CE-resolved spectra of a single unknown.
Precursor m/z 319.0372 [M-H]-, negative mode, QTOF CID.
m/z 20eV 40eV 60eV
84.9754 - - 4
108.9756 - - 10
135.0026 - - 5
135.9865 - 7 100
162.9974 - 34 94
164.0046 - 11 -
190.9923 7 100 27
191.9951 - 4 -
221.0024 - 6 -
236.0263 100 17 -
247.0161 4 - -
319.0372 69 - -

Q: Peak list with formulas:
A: 236.0263 C10H8N2O3S-, 190.9923 C8H3N2O2S-, 162.9974 C7H3N2OS-
Q: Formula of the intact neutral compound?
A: C12H11F3N2O3S
Q: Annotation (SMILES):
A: COCC(=O)Nc1nc2ccc(OCC(F)(F)F)cc2s1
Q: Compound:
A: 2-methoxy-N-[6-(2,2,2-trifluoroethoxy)-1,3-benzothiazol-2-yl]acetamide
